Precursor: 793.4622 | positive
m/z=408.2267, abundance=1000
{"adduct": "[2M+Na]+", "formula": "C22H31N3O3", "instrument": "Bruker timsTOF Pro 2", "collision_energy": "20 eV", "ccs": "287.3"}
